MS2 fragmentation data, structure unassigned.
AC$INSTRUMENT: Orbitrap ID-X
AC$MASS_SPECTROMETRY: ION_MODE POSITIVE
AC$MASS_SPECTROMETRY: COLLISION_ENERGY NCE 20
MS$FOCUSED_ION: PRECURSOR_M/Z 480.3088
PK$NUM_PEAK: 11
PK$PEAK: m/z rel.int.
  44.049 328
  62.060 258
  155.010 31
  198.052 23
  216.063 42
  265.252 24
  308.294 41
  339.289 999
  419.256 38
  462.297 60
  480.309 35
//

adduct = [M+H]+
formula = C23H46NO7P
smiles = CCCCCCCCC=CCCCCCCCC(=O)OCC(O)COP(=O)(O)OCCN
name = LPE 18:1
